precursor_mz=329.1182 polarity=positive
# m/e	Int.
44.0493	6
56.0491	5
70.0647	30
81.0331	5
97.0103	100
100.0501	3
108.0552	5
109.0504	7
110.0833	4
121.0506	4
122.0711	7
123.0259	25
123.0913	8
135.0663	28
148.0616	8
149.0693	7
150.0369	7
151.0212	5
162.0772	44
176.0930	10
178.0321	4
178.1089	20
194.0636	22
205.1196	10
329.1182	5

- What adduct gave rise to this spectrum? [M+H]+
- What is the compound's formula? C15H16N6OS
- Structure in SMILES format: O=C(Cc1cccs1)N1CCN(c2cnn3cnnc3c2)CC1
- Compound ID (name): 2-(THIOPHEN-2-YL)-1-(4-{[1,2,4]TRIAZOLO[4,3-B]PYRIDAZIN-7-YL}PIPERAZIN-1-YL)ETHAN-1-ONE
- Which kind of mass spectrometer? Orbitrap ID-X
- CE: NCE 60
